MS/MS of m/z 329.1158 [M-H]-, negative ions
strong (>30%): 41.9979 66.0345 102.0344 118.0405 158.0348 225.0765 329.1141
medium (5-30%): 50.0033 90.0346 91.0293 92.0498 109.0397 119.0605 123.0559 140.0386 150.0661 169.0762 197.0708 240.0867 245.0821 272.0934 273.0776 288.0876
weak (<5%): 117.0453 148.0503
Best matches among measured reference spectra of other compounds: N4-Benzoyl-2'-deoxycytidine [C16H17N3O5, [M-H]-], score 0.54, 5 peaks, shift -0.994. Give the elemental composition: C15H15FN6O2. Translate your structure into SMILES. Cc1noc(C2CC(F)CN2C(=O)Cn2nnc3ccccc32)n1. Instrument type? Orbitrap ID-X, MSn scans merged into one pseudo-MS2. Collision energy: stepped or merged NCE 15/20/40/60.
